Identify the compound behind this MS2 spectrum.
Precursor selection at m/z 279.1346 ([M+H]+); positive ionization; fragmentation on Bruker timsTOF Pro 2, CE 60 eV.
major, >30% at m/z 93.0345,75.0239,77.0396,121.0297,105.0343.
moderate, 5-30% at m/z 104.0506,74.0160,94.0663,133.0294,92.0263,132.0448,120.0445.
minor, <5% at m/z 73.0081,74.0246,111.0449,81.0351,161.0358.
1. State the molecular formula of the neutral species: C14H18N2O4
2. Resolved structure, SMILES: CN(C(=O)c1cccc(OCC(N)=O)c1)C1(CO)CC1
